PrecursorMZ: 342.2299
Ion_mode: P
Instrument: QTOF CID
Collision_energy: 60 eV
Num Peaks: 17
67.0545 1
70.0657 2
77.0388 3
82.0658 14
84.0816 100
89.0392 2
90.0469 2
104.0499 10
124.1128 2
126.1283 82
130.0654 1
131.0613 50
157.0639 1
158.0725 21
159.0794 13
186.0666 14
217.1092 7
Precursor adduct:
[M+H]+
Formula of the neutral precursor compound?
C19H27N5O
Which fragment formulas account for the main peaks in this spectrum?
217.1092 C11H13N4O+, 186.0666 C10H8N3O+, 159.0794 C11H11O+, 158.0725 C9H8N3+, 126.1283 C8H16N+, 84.0816 C5H10N+, 82.0658 C5H8N+
What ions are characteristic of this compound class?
84.0816 = tetrahydropyridinium (piperidine type), 77.0388 = phenyl
Connectivity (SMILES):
CC(C)N1CCC(N(C)C(=O)Cc2ccc(-n3cnnc3)cc2)CC1
